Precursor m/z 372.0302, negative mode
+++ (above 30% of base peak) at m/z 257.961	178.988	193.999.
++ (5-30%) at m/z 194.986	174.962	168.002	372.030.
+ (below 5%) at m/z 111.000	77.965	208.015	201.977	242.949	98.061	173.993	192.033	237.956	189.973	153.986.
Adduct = [M-H]-
Neutral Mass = 373.0362
Formula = C13H15ClF3NO4S
Fragments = 257.961 C7H4ClF3NO2S-; 178.988 C7H3ClF3-; 174.962 C6H4ClO2S-; 111.000 C6H4Cl-; 77.965 NO2S-
Smiles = CC1OCCC1(O)CNS(=O)(=O)c1ccc(Cl)cc1C(F)(F)F
Instrument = Bruker timsTOF Pro 2
Collision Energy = 40 eV
Ccs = 183.7
